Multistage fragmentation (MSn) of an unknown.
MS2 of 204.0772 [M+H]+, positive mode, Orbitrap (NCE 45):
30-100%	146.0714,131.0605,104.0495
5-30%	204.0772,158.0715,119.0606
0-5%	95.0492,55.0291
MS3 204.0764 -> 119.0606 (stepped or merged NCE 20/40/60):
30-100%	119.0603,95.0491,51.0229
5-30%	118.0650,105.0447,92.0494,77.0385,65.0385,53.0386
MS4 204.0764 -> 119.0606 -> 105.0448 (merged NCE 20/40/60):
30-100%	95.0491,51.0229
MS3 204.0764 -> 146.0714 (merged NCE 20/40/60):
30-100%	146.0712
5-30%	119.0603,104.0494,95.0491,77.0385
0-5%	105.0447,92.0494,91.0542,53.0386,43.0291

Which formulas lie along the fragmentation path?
C10H10N3O2+ -(C2H2O2)-> C8H8N3+
Elemental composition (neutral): C10H9N3O2
Molecular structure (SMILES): O=C(O)Cn1cnc(-c2ccccc2)n1
